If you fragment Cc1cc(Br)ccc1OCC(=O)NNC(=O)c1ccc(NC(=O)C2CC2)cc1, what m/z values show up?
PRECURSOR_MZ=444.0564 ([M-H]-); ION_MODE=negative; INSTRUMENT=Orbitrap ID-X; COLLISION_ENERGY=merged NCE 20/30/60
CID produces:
78.918 78 Br-
92.050 5 C6H6N-
120.044 7 C7H6NO-
122.024 5
134.024 5
159.068 9
160.075 13 C10H10NO-
175.062 7 C10H9NO2-
184.959 100
187.062 10 C11H9NO2-
187.086 3
188.070 13 C11H10NO2-
202.086 26
215.081 2
258.086 33 C13H12N3O3-
444.054 10 C20H19BrN3O4-
